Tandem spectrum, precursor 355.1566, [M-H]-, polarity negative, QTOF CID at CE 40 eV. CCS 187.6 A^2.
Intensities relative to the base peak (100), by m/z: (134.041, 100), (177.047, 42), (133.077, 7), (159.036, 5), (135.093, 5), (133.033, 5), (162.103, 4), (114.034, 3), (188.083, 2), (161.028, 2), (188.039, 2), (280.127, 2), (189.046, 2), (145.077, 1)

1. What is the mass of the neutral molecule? 356.1649
2. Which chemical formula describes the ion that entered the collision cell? C19H20FN4O2-
3. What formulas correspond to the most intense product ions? 177.047 C9H6FN2O-, 134.041 C8H5FN-, 133.077 C8H9N2-
4. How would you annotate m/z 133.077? C8H9N2-
5. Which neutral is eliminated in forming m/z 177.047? C10H14N2O
6. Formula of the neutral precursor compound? C19H21FN4O2
7. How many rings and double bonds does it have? 11
8. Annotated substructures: amide, methoxy, benzene ring, indole, pyrrolidine, imidazole, aryl fluoride
9. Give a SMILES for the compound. COC1CC(c2nc(C)c(C)[nH]2)N(C(=O)c2cc3c(F)cccc3[nH]2)C1
